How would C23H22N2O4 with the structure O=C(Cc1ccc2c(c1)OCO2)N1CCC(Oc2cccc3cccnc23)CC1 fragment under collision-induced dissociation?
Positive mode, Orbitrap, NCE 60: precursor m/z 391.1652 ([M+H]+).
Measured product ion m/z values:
- big peaks: 84.0806 [C5H10N+],146.0599 [C9H8NO+]
- mid-size peaks: 55.0541 [C4H7+],56.0493 [C3H6N+],135.0439 [C8H7O2+],176.0706 [C10H10NO2+]
- small peaks: 42.0338 [C2H4N+],67.0540 [C5H7+],118.0650 [C8H8N+]
